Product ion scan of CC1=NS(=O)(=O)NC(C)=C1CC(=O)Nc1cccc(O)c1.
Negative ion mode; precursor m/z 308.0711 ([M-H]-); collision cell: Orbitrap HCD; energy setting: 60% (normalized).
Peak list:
moz:63.9620, i:31
moz:68.0501, i:26
moz:77.9651, i:21
moz:108.0452, i:100
moz:134.0244, i:30
moz:159.0230, i:18
moz:171.0230, i:34
moz:199.0180, i:18
